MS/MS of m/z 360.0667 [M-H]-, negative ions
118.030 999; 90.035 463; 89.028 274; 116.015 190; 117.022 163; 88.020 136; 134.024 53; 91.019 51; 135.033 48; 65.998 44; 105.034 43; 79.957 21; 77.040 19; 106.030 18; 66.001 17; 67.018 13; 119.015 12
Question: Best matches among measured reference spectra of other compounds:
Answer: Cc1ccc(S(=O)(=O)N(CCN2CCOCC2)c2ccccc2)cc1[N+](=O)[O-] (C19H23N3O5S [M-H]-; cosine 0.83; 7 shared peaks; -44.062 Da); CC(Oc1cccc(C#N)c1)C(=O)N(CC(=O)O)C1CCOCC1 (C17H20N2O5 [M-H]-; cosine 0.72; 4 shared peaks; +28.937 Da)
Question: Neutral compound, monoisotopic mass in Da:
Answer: 361.0732
Question: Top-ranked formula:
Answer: C16H15N3O5S
Question: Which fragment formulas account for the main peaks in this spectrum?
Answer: 118.030 C7H4NO-, 90.035 C6H4N-, 89.028 C6H3N-
Question: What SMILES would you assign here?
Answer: Cc1ccc(S(=O)(=O)N2c3ccccc3CC2C(N)=O)cc1[N+](=O)[O-]
Question: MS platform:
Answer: Bruker timsTOF Pro 2
Question: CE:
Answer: 60 eV
Question: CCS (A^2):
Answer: 176.2
